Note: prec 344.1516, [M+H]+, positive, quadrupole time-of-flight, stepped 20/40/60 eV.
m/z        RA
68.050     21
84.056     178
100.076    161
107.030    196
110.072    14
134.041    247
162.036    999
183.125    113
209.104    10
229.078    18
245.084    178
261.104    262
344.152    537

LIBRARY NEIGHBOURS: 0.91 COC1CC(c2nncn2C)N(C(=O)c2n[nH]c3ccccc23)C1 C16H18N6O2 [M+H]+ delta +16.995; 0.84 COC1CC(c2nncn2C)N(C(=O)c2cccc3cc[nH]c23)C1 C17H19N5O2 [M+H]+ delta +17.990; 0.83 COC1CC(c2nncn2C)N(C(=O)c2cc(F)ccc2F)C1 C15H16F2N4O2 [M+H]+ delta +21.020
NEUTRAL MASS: 343.1445
FORMULA: C17H18FN5O2
FRAGMENTS: 261.104 C14H14FN2O2+; 162.036 C9H5FNO+; 134.041 C8H5FN+
SMILES: COC1CC(c2nncn2C)N(C(=O)c2cc3c(F)cccc3[nH]2)C1
